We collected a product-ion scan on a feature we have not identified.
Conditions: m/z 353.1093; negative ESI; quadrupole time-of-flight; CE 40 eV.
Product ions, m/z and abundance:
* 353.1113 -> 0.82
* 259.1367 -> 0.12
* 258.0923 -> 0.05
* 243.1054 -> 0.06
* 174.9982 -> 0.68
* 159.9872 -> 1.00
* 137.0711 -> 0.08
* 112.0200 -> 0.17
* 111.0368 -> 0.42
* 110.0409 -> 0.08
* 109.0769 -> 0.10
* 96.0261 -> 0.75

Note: [M-H]- assumed; M = 353.1093 + 1.0073 = 354.1166 Da.
formula_candidates=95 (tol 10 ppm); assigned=C15H19FN4O3S; error=+1.1 ppm; rdbe=8
Major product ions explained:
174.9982 C5H4FN2O2S-, loss of C10H14N2O
159.9872 C5H3FNO2S-, loss of C10H15N3O
137.0711 C7H9N2O-, loss of C8H9FN2O2S
109.0769 C6H9N2-, loss of C9H9FN2O3S
96.0261 C5H3FN-, loss of C10H15N3O3S
Correct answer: Cc1nn(C)c(C)c1C1OCCC1NS(=O)(=O)c1cncc(F)c1 with formula C15H19FN4O3S
